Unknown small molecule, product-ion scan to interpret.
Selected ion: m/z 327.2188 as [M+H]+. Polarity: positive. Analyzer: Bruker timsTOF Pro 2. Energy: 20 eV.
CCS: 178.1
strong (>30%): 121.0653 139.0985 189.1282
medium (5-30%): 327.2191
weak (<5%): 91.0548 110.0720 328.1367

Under [M+H]+, neutral M equals 327.2188 - 1.0073 = 326.2115 Da.
Candidates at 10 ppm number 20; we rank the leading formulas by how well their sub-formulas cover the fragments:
C16H27FN4O2 -0.9 ppm, 99%
C17H31N2O2P -2.4 ppm, 99%
C19H26N4O +2.6 ppm, 99%
C12H23FN10 +7.4 ppm, 99%
Fragment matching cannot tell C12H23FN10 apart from C19H26N4O; the correct formula is C19H26N4O (+2.6 ppm, RDBE 9).
Annotated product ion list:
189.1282 C13H17O+, loss of C6H10N4
139.0985 C6H11N4+, loss of C13H16O
121.0653 C8H9O+, loss of C11H18N4
110.0720 C5H8N3+, loss of C14H19NO
91.0548 C7H7+, loss of C12H20N4O; benzyl/tropylium
Spectrum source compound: COc1ccccc1C(NCc1nnc2n1CCC2)C1CCCC1, C19H26N4O.
